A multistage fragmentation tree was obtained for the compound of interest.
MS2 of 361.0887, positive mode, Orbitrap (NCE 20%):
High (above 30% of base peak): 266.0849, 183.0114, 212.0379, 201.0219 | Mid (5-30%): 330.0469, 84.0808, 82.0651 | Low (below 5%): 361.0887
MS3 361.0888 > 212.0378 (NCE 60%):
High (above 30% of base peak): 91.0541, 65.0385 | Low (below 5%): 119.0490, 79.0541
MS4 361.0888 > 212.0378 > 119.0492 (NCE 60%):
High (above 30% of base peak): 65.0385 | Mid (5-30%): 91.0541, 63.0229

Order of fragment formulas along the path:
C14H21N2O5S2+ -(C5H11NO2S)-> C9H10NO3S+ -(CH3NO2S)-> C8H7O+
- Which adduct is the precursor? [M+H]+
- Predicted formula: C14H20N2O5S2
- Inferred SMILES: CNS(=O)(=O)C1CCN(S(=O)(=O)c2cccc3c2OCC3)CC1
